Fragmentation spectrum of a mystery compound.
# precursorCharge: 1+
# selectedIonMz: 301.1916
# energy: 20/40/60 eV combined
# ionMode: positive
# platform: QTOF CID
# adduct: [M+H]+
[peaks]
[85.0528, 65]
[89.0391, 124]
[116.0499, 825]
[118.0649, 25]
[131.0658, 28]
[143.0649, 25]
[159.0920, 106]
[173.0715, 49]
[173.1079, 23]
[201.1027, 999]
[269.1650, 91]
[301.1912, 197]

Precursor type [M+H]+; M(neutral) = 301.1916 - 1.0073 = 300.1843 Da.
Only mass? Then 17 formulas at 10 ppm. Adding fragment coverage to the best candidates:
C9H26FN6O2P +1.4 ppm, 56%
C18H24N2O2 +1.8 ppm, 98%
C8H22F2N8O2 +3.1 ppm, 56%
C11H21FN8O +7.0 ppm, 55%
C18H24N2O2 explains the most fragment signal, so it is taken as the formula (+1.8 ppm, 8 rings plus double bonds).
Reading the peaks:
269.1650 C17H21N2O+, loss of methanol (CH4O)
201.1027 C12H13N2O+, loss of C6H12O
173.0715 C10H9N2O+, loss of C8H16O
159.0920 C10H11N2+, loss of C8H14O2
116.0499 C8H6N+, loss of C10H19NO2
89.0391 C7H5+, loss of C11H20N2O2
85.0528 C4H7NO+, loss of C14H18NO
The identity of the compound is COC1CCCC1C1COCCN1Cc1ccccc1C#N, formula C18H24N2O2.
